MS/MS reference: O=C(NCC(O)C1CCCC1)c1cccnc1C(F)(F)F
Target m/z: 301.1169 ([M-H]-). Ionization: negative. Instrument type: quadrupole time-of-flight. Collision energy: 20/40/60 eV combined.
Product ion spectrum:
above 30% of base peak: 146.023	301.119
5-30%: 68.996	135.036	154.086	154.089
CCS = 177.2
